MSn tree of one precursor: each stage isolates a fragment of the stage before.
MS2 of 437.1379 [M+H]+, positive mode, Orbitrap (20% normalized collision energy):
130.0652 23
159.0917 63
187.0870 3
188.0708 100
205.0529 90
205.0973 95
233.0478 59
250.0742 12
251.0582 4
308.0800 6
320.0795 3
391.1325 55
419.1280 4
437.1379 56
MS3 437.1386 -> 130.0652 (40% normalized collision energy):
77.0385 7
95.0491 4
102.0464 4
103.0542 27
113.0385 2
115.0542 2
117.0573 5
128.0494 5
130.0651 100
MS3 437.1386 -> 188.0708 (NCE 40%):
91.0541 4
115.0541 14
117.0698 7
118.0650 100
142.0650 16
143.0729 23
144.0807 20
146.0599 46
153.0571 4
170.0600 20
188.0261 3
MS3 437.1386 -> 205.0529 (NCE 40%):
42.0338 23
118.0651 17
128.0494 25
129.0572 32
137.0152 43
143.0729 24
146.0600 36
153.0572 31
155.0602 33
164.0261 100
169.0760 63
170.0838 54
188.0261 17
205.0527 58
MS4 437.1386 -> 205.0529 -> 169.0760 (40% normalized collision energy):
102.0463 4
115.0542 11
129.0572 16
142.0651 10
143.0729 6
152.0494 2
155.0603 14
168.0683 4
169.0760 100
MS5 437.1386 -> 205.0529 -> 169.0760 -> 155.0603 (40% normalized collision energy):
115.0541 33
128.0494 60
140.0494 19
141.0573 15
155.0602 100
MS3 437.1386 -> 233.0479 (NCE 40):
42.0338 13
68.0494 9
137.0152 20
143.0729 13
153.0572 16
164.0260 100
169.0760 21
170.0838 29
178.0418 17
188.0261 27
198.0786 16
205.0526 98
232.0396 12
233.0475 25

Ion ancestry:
C23H22ClN4O3+ -(C14H14ClN3O3)-> C9H8N+
C23H22ClN4O3+ -(C12H12ClN3O)-> C11H10NO2+
C23H22ClN4O3+ -(C12H12N2O3)-> C11H10ClN2+ -(ClH)-> C11H9N2+ -(CH2)-> C10H7N2+
C23H22ClN4O3+ -(C11H12N2O2)-> C12H10ClN2O+
FORMULA	C23H21ClN4O3
SMILES	Cc1[nH]nc(-c2ccc(Cl)cc2)c1CC(=O)NC(Cc1c[nH]c2ccccc12)C(=O)O
